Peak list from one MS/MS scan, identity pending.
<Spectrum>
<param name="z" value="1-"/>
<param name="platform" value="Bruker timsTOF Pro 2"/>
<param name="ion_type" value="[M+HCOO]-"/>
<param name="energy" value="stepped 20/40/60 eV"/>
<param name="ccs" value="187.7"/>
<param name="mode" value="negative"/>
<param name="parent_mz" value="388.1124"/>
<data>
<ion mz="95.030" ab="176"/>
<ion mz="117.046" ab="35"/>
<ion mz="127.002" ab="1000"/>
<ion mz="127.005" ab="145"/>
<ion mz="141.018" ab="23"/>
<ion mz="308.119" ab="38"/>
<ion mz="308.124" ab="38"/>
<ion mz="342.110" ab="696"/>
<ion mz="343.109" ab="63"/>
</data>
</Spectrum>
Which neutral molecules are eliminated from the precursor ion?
CH2O2 (formic acid from the adduct) to 342.110
What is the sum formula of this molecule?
C18H18FN3OS
Canonical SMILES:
CCn1c(CNC(=O)CSc2ccc(F)cc2)nc2ccccc21
